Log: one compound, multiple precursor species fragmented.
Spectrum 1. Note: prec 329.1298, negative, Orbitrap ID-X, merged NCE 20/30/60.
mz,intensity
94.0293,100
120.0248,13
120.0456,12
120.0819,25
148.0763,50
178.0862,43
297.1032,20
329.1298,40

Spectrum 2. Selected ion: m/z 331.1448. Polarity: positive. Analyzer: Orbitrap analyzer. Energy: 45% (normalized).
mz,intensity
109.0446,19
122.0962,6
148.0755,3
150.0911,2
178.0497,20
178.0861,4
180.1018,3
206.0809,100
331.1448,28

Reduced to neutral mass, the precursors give 330.1371 from 329.1298 as [M-H]-; 330.1375 from 331.1448 as [M+H]+.
Formula	C18H19FN2O3
Fragments	from the [M-H]- precursor, 297.1032 C17H14FN2O2-; 178.0862 C10H12NO2-; 148.0763 C9H10NO-; 120.0819 C8H10N-; 94.0293 C5H4NO-
Smiles	O(C)c1cc(=O)n2c(c1C(=O)NCc1ccc(F)cc1)CCCC2
